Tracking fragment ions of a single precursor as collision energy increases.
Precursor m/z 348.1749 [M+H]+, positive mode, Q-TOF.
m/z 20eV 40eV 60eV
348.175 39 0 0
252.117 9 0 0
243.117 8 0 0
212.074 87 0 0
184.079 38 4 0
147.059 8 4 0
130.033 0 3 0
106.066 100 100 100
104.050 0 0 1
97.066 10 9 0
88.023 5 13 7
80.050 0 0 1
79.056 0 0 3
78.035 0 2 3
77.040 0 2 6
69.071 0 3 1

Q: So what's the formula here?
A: C18H25N3O2S
Q: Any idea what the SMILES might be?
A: CN(CCc1ccncc1)C(=O)C1CSCN1C(=O)C1CCCC1
